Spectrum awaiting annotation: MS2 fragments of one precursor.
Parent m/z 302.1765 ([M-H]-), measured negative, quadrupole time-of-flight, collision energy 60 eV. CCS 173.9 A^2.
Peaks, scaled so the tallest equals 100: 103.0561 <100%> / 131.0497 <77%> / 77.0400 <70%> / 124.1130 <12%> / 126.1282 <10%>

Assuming [M-H]-, what neutral mass results? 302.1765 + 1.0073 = 303.1838 Da.
Within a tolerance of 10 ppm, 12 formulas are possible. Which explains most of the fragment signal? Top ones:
C18H25NO3 +1.1 ppm, 100%
C16H22FN5 -7.1 ppm, 100%
C14H21N7O +10.0 ppm, 100%
Tie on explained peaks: C18H25NO3 vs C16H22FN5. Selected C18H25NO3 at +1.1 ppm, RDBE 7.
Fragment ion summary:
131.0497 C9H7O-, loss of C9H17NO2
126.1282 C8H16N-, loss of C10H8O3
124.1130 C8H14N-, loss of C10H10O3
103.0561 C8H7-, loss of C10H17NO3
77.0400 C6H5-, loss of C12H19NO3
Fragments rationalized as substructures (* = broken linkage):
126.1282 *N(CC)C1CCCCC1
124.1130 *N(CC)C1CCCCC1
103.0561 *CCc1ccccc1*
77.0400 *c1ccccc1*
The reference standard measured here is 2-{2-[cyclohexyl(ethyl)carbamoyl]ethyl}benzoic acid, C18H25NO3, c1(CCC(=O)N(CC)C2CCCCC2)ccccc1C(=O)O.
